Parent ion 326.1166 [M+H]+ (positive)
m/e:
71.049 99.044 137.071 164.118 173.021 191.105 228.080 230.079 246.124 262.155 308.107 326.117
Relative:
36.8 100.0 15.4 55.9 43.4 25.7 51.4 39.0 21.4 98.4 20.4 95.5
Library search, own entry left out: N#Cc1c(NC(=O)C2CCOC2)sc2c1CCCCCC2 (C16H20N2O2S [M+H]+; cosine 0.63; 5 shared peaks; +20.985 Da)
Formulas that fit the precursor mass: C9H17ClF5N5 (+0.2 ppm), C17H16ClN5 (-0.3 ppm), C14H19N3O4S (-0.9 ppm), C13H17FN5O2P (-3.3 ppm); 26 CHNOPSFCl formulas within 5 ppm
Top-ranked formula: C14H19N3O4S
Major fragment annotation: 262.155 C14H20N3O2+; 164.118 C9H14N3+; 99.044 C5H7O2+
Please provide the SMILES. Cc1cc2c(cc1NC(=O)C1CCOC1)N(C)S(=O)(=O)N2C
Instrument: Orbitrap ID-X
Collision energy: NCE 20/30/60 merged
